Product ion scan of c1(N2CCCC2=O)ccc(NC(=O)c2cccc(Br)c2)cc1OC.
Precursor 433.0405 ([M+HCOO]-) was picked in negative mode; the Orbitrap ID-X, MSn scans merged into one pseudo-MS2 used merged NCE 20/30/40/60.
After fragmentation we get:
78.9188 100 Br-
387.0345 74 C18H16BrN2O3-
292.0851 7 C17H12N2O3-
217.0615 5 C11H9N2O3-
301.9818 4 C14H9BrNO2-
